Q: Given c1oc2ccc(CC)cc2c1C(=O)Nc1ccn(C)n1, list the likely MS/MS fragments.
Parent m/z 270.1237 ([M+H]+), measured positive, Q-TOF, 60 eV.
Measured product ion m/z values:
76.031 5
91.055 73
96.057 6
98.072 5
102.047 100
115.055 99
117.070 20
129.035 6
130.042 90
156.045 26
158.037 11
173.061 50
